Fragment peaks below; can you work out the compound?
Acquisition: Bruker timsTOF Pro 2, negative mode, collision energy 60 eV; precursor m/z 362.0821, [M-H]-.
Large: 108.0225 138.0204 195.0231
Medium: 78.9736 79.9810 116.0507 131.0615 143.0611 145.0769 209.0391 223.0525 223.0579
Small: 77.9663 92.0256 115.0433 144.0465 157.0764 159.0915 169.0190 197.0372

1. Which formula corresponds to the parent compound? C16H17N3O5S
2. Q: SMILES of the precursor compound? c1c(S(N)(=O)=O)ccc2c1CCN2CCOc1ccccc1[N+](=O)[O-]
